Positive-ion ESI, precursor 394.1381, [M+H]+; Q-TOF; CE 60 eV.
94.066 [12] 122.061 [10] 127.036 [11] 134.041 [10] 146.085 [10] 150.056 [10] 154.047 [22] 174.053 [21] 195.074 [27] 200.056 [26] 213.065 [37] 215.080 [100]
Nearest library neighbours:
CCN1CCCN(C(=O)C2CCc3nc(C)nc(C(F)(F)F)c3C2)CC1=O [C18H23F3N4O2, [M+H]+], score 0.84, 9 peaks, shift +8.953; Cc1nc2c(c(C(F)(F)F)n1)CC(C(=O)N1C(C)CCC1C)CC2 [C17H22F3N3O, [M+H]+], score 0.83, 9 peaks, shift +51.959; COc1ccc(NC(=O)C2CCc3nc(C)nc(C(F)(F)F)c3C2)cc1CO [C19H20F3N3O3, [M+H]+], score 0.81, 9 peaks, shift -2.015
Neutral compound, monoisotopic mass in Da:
393.1300
Best-fit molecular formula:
C19H18F3N3O3
Note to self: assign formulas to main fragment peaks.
215.080 C10H10F3N2+; 213.065 C10H8F3N2+; 200.056 C9H7F3N2+; 174.053 C8H7F3N+; 94.066 C6H8N+
Neutral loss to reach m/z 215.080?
C9H9NO3
Propose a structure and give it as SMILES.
Cc1cc2c(cc1NC(=O)C1CCc3nc(C)nc(C(F)(F)F)c3C1)OCO2
